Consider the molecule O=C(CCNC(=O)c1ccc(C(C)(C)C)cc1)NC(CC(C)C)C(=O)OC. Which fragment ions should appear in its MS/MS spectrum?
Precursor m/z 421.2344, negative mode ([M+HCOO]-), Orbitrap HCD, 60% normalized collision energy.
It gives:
strong (>30%): 41.9982 44.9979 176.1076
medium (5-30%): 110.0972 154.0869 166.0869
weak (<5%): 135.0923 137.1080 138.0920
